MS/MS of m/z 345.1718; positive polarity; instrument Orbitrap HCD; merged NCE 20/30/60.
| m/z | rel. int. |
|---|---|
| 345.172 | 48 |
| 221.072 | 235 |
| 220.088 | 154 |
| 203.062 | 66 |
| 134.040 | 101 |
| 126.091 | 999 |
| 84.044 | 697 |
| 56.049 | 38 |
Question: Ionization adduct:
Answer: [M+H]+
Question: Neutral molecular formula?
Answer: C18H21FN4O2
Question: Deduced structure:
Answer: CC(C)N1CC(NC(=O)c2cc(-c3ccc(F)cc3)n(C)n2)CC1=O
Question: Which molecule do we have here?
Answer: 5-(4-fluorophenyl)-1-methyl-N-[5-oxo-1-(propan-2-yl)pyrrolidin-3-yl]-1H-pyrazole-3-carboxamide
